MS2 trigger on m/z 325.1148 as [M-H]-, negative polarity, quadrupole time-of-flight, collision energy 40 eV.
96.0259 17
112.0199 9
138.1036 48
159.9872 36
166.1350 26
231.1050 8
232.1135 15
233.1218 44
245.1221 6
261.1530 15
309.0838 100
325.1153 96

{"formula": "C14H19FN4O2S", "fragments": "309.0838 C13H14FN4O2S-; 159.9872 C5H3FNO2S-; 138.1036 C7H12N3-", "rdbe": "7", "groups": "sulfonamide, pyridine, pyrazole, aryl fluoride", "smiles": "CCn1nc(C(C)(C)C)cc1NS(=O)(=O)c1cncc(F)c1", "name": "N-(3-tert-butyl-1-ethyl-1H-pyrazol-5-yl)-5-fluoropyridine-3-sulfonamide"}
